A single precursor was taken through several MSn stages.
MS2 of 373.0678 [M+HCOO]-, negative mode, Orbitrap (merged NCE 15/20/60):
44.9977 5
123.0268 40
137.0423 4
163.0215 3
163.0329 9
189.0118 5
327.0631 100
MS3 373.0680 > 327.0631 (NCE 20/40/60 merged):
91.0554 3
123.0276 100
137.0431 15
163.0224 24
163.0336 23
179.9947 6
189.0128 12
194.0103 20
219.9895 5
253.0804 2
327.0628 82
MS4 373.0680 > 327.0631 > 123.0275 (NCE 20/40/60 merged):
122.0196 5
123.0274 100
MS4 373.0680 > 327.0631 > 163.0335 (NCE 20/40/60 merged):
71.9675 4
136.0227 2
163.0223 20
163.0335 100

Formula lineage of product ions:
C18H17N2O3S2- -(CH2O2)-> C17H15N2OS2- -(C10H8N2OS)-> C7H7S-
C18H17N2O3S2- -(CH2O2)-> C17H15N2OS2- -(C9H8OS)-> C8H7N2S-
Formula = C17H16N2OS2
Smiles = Cc1ccc(SCC(=O)Nc2ccc3nc(C)sc3c2)cc1
